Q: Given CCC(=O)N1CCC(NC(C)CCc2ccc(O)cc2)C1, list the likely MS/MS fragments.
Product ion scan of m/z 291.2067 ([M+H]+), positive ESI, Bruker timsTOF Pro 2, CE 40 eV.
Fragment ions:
M/Z|Relative
70.0653|16
77.0389|5
87.0918|23
107.0494|100
126.0919|5
143.1186|7
